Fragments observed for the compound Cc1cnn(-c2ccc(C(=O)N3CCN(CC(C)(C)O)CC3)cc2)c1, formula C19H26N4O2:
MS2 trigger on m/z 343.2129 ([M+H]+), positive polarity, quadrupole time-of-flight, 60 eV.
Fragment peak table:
- 103.0547 | 333
- 128.0603 | 292
- 130.0659 | 831 <C9H8N+>
- 142.0535 | 755 <C9H6N2+>
- 156.0690 | 349 <C10H8N2+>
- 157.0768 | 973 <C10H9N2+>
- 185.0718 | 1000 <C11H9N2O+>
Ion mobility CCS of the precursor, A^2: 195.3
